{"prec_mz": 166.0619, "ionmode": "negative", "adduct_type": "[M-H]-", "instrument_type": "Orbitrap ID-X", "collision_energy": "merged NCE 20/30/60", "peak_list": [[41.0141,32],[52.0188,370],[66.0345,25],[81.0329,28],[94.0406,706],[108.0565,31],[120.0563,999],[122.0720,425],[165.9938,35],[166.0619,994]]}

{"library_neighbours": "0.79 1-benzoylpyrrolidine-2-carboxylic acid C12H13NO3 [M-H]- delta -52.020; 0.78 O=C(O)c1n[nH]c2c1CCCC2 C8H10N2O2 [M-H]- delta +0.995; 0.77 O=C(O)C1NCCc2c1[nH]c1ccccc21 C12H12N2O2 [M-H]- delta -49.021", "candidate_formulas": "C7H9N3O2 (-1.8 ppm)", "formula": "C7H9N3O2", "fragments": "122.0720 C6H8N3-; 120.0563 C6H6N3-; 94.0406 C4H4N3-", "smiles": "n1cnc2n1C(C(=O)O)CCC2"}
